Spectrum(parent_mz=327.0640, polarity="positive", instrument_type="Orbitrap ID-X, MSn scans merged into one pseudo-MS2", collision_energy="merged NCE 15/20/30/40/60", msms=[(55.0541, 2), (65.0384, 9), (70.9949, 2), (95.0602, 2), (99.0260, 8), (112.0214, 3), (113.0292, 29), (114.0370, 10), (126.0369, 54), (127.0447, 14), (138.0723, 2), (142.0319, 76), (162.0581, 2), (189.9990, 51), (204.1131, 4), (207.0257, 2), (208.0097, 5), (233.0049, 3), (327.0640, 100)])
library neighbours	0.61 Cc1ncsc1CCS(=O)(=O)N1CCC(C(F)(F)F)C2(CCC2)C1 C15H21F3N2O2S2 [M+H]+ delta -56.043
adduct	[M+H]+
formula	C11H16F2N2O3S2
smiles	Cc1ncsc1CCS(=O)(=O)NC(=O)C(C)C(C)(F)F
